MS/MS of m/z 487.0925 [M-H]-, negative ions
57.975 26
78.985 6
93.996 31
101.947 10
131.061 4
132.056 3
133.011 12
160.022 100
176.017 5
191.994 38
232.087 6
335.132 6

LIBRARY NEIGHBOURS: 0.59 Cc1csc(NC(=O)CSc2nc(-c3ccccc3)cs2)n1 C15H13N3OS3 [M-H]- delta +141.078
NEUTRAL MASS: 488.1011
FORMULA: C22H24N4O3S3
FRAGMENTS: 131.061 C8H7N2-, 93.996 CH4NO2S-, 78.985 CH3O2S-, 57.975 CNS-
SMILES: c1ccc(NC(=O)CSc2nc(-c3ccccc3)cs2)c(N2CCN(S(C)(=O)=O)CC2)c1
INSTRUMENT: Orbitrap ID-X
COLLISION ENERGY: NCE 60%
